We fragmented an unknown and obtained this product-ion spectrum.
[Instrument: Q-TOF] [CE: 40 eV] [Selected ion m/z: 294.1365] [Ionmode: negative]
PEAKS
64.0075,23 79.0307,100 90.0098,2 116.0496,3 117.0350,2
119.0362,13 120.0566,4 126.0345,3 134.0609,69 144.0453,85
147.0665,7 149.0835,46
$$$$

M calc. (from [M-H]-): 294.1365 + 1.0073 = 295.1438 Da
Exam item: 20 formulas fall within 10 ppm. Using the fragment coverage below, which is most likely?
C16H17N5O +1.6 ppm, 100%
C13H18FN5O2 -2.3 ppm, 100%
C13H21N5OS -9.8 ppm, 100%
Candidate C16H17N5O preferred (+1.6 ppm, RDBE 11); candidates such as C13H18FN5O2 achieve the same coverage only with more heteroatom kinds.
Assigned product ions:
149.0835 C7H9N4-, loss of C9H7NO
147.0665 C7H7N4-, loss of C9H9NO
144.0453 C9H6NO-, loss of C7H10N4
134.0609 C8H8NO-, loss of C8H8N4
120.0566 C6H6N3-, loss of C10H10N2O
119.0362 C5H3N4-, loss of C11H13NO
Here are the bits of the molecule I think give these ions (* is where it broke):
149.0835 *c1n[nH]c2c1c(CC)nn2C
147.0665 *c1n[nH]c2c1c(CC)nn2C
144.0453 *NC(=O)C1Cc2ccccc21
119.0362 *c1n[nH]c2c1c(*)nn2C
Verdict: CCc1nn(C)c2[nH]nc(NC(=O)C3Cc4ccccc43)c12 (formula C16H17N5O).
